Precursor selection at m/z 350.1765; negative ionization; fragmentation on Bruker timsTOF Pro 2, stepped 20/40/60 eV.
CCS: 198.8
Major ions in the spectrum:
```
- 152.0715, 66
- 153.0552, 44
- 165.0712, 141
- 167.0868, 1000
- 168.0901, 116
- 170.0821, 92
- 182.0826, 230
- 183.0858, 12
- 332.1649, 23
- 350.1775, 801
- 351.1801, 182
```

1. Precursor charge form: [M-H]-
2. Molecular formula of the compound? C22H25NO3
3. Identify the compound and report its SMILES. O=C(O)C1CCC(C(=O)NCC(c2ccccc2)c2ccccc2)CC1
